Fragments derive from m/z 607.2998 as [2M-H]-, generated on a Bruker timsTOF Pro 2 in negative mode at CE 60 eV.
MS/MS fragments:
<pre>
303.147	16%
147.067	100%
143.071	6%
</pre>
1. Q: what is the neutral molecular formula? C15H20N4O3
2. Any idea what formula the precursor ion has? C30H39N8O6-
3. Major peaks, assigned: 303.147 C15H19N4O3-, 147.067 C7H7N4-, 143.071 C7H11O3-
4. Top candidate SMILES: O=C(O)C(CNc1nccn2nc(C)cc12)C1CCOCC1
